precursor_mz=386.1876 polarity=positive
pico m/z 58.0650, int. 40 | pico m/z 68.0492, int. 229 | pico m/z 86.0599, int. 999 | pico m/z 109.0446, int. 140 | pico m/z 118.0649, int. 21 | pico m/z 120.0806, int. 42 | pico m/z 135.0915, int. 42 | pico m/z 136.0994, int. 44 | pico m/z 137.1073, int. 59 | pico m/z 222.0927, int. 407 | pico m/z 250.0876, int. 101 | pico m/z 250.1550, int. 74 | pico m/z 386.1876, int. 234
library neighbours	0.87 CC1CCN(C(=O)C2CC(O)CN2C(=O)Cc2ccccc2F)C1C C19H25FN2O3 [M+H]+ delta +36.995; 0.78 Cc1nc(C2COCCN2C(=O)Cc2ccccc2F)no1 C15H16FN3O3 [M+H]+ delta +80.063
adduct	[M+H]+
formula	C21H24FN3O3
smiles	Fc1ccccc1CC(=O)N1CC(O)CC1C(=O)NCc1ccncc1CC
instrument	Orbitrap ID-X
collision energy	merged NCE 20/30/60
